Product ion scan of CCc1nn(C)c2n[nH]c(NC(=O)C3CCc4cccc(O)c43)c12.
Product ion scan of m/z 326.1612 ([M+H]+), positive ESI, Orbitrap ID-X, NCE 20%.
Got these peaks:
133.0649/42(C9H9O+) 149.0823/13(C7H9N4+) 166.1089/9(C7H12N5+) 176.0934/5(C8H10N5+) 177.0787/3(C10H11NO2+) 178.0865/100(C10H12NO2+)
281.1402/4 326.1614/16(C17H20N5O2+)
